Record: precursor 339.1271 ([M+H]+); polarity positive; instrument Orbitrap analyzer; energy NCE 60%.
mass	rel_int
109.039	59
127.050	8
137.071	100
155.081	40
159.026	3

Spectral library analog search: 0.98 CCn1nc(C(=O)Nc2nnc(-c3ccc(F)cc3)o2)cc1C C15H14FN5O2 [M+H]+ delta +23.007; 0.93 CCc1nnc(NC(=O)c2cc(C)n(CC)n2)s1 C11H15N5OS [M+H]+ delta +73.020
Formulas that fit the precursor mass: C18H18N4OS (-0.9 ppm), C17H22O5S (+3.0 ppm), C11H15FN10S (+3.6 ppm); 34 CHNOPSFCl formulas within 5 ppm
Determine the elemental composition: C18H18N4OS
Main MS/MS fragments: 137.071 C7H9N2O+; 109.039 C5H5N2O+
Deduced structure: CCn1nc(C(=O)Nc2nc3c(s2)CCc2ccccc2-3)cc1C
